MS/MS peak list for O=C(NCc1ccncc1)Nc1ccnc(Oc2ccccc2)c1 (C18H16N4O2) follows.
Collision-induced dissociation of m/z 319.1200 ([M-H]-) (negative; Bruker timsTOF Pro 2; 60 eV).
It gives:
MZ	intensity	annotation
66.0358	6	C4H4N-
92.0498	12	C6H6N-
93.0350	100	C6H5O-
117.0347	11
118.0662	8
141.0445	16
142.0660	8	C10H8N-
143.0620	31
143.0677	7
144.0458	95
185.0689	7
CCS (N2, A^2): 185.5
